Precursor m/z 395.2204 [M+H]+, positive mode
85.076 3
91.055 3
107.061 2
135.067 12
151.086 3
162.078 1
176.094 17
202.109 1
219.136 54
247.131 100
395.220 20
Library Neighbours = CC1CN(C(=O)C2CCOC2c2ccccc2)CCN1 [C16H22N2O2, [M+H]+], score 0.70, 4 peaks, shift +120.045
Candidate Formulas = C21H26N6O2 (+3.5 ppm), C19H36Cl2N2O2 (-5.7 ppm), C26H28F2O (+5.8 ppm); 67 CHNOPSFCl formulas within 10 ppm
Formula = C21H26N6O2
Diagnostic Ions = 91.055 = benzyl/tropylium
Smiles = Cc1nnc2ccc(N3CCN(C(=O)C(C)(O)CCc4ccccc4)CC3)nn12
Instrument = Bruker timsTOF Pro 2
Collision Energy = 40 eV
Ccs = 187.5
